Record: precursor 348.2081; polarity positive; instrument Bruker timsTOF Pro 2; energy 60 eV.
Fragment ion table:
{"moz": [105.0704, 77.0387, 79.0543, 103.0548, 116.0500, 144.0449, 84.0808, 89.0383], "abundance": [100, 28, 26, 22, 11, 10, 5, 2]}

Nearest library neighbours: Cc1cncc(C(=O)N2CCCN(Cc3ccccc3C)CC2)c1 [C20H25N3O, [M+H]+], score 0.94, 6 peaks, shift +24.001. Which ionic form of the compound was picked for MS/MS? [M+H]+. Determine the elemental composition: C22H25N3O. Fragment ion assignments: 144.0449 C9H6NO+; 116.0500 C8H6N+; 105.0704 C8H9+; 103.0548 C8H7+; 84.0808 C5H10N+; 79.0543 C6H7+; 77.0387 C6H5+. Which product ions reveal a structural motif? 84.0808 = tetrahydropyridinium (piperidine type), 77.0387 = phenyl. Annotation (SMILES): CC(c1ccccc1)N1CCC(NC(=O)c2cccc(CC#N)c2)CC1.
